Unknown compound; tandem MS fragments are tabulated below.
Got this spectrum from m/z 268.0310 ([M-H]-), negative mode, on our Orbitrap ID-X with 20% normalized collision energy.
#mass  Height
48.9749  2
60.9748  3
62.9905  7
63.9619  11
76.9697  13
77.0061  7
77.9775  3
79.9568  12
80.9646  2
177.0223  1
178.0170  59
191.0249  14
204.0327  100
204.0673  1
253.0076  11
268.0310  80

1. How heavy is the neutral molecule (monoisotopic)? 269.0390
2. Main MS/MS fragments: 253.0076 C10H8ClN3OS-; 204.0327 C10H7ClN3-; 191.0249 C9H6ClN3-; 178.0170 C8H5ClN3-; 77.0061 C2H5OS-; 62.9905 CH3OS-
3. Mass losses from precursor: CH3 (a methyl radical) to 253.0076
4. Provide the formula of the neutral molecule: C11H12ClN3OS
5. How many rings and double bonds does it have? 7
6. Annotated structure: C[S+]([O-])CCNc1ccc2cc(Cl)cnc2n1
